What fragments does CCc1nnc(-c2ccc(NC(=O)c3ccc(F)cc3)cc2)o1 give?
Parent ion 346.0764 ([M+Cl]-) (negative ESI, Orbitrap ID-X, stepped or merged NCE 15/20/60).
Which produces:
143.0246, 9 | 158.0356, 5 | 239.0626, 71 | 310.0997, 100
